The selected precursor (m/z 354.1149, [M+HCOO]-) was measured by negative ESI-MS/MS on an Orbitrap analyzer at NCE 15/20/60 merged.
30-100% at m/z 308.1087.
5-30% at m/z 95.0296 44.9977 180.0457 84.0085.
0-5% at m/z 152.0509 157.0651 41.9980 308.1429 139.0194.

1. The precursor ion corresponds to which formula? C20H17FNO4-
2. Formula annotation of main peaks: 308.1087 C19H15FNO2-, 95.0296 C6H4F-, 84.0085 C3H2NO2-
3. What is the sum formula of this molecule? C19H16FNO2
4. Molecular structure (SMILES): O=C(NCC(O)c1cccc2ccccc12)c1cccc(F)c1
